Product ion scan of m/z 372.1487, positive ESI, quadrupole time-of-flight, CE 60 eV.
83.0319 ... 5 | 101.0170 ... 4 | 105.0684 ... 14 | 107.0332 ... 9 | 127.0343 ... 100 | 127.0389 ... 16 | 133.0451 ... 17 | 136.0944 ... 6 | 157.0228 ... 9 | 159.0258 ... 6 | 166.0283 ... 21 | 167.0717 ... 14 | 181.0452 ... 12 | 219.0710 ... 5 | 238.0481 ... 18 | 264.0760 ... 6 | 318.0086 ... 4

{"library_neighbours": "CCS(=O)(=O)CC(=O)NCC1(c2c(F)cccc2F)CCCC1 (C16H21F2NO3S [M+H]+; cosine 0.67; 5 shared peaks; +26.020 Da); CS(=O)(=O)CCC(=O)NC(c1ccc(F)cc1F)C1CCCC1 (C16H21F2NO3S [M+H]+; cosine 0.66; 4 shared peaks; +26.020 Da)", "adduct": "[M+Na]+", "candidate_formulas": "C18H21F2N3O2 (-2.0 ppm), C13H24FN5O3S (+3.1 ppm), C13H27N5O2S2 (-3.3 ppm), C12H26ClF2N3O4 (+4.3 ppm), C14H17F2N9 (+5.7 ppm); 50 CHNOPSFCl formulas within 10 ppm", "formula": "C18H21F2N3O2", "smiles": "Cc1cc(CNC(=O)N(Cc2cc(F)ccc2F)C2CCCC2)no1", "name": "1-cyclopentyl-1-[(2,5-difluorophenyl)methyl]-3-[(5-methyl-1,2-oxazol-3-yl)methyl]urea"}
